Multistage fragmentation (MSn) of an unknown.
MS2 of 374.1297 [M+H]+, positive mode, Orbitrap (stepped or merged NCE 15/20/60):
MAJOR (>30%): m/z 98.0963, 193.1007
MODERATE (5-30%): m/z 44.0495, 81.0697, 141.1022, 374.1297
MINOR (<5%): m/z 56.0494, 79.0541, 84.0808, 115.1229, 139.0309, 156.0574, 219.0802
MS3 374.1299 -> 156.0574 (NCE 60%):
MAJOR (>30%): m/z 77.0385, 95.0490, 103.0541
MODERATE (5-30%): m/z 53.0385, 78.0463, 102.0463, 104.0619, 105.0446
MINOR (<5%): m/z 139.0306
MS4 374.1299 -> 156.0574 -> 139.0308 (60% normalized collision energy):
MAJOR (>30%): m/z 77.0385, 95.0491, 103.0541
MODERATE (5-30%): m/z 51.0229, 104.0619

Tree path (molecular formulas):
C16H25ClN3O3S+ -(C8H14N2O3S)-> C8H11ClN+ -(H3N)-> C8H8Cl+
{"formula": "C16H24ClN3O3S", "smiles": "CS(=O)(=O)NCC1CCCCN1C(=O)NCCc1ccc(Cl)cc1"}
